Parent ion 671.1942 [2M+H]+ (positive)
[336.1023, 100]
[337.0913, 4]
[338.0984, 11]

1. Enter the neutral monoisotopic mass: 335.0940
2. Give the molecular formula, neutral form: C15H17N3O4S
3. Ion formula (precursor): C30H35N6O8S2+
4. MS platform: Bruker timsTOF Pro 2
5. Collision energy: 40 eV
6. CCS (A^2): 248.6
